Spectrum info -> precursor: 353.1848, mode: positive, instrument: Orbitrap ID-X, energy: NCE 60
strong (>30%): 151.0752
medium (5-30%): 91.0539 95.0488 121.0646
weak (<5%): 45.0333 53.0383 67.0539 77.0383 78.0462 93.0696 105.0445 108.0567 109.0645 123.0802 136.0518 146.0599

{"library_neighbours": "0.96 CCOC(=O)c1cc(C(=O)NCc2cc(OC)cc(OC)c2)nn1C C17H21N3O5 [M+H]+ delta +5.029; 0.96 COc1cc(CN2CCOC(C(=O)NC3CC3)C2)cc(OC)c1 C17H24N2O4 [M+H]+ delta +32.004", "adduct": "[M+H]+", "candidate_formulas": "C16H24F4N2O2 (+0.4 ppm), C11H25ClF4N6 (+2.8 ppm), C21H24N2O3 (-3.3 ppm); 25 CHNOPSFCl formulas within 5 ppm", "formula": "C21H24N2O3", "precursor_ion": "C21H25N2O3+", "fragments": "151.0752 C9H11O2+; 146.0599 C9H8NO+; 121.0646 C8H9O+; 108.0567 C7H8O+; 95.0488 C6H7O+; 91.0539 C7H7+", "smiles": "COc1cc(CN2CCCC(c3nc4ccccc4o3)C2)cc(OC)c1"}
